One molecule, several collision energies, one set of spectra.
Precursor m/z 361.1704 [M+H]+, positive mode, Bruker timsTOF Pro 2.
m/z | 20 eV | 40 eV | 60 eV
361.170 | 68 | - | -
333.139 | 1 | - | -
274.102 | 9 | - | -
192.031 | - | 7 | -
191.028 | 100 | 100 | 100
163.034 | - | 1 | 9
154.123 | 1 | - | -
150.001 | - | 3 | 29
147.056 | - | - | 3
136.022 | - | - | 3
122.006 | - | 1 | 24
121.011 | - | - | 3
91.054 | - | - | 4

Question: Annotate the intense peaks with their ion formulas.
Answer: 191.028 C9H7N2OS+
Question: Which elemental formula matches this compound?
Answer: C18H24N4O2S
Question: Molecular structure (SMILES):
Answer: CC1C(N2CCOCC2)CCN1C(=O)c1cn(C)nc1-c1cccs1
